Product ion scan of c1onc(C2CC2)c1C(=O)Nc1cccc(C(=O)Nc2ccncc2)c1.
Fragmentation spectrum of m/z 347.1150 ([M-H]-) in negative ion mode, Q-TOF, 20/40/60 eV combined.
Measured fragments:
212.083,100% = C12H10N3O-
280.073,17%
169.077,13% = C11H9N2-
186.020,8%
347.116,6% = C19H15N4O3-
238.062,5% = C13H8N3O2-
236.084,5% = C14H10N3O-
93.047,4% = C5H5N2-
92.051,3% = C6H6N-
CCS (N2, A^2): 187.4
